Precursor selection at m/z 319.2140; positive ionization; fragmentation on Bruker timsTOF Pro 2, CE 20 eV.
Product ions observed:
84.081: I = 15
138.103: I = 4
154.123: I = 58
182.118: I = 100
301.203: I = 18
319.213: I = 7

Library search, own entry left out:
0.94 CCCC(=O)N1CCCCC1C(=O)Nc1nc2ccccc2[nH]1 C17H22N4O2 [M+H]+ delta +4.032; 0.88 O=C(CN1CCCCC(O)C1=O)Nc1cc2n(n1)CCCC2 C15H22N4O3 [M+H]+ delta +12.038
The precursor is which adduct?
[M+H]+
Uncharged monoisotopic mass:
318.2056
Write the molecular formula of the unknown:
C17H26N4O2
Name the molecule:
1-butanoyl-N-[6-(dimethylamino)pyridin-2-yl]piperidine-2-carboxamide
Identify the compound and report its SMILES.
O=C(Nc1cccc(N(C)C)n1)C1CCCCN1C(=O)CCC
